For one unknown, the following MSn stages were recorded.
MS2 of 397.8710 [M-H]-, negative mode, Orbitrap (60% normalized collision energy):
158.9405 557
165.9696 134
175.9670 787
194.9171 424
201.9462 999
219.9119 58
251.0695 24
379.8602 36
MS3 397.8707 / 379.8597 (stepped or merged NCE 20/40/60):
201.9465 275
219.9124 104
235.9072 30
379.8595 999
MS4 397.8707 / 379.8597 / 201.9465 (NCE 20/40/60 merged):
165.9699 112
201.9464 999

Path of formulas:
C13H5Cl5NO3-, minus H2O gives C13H3Cl5NO2-, minus C6HCl3 gives C7H2Cl2NO2-
1. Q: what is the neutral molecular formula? C13H6Cl5NO3
2. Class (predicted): Benzenoids > Benzene and substituted derivatives > Anilides
3. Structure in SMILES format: O=C(Nc1cc(Cl)cc(Cl)c1O)c1c(O)c(Cl)cc(Cl)c1Cl
4. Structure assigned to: Oxyclozanide
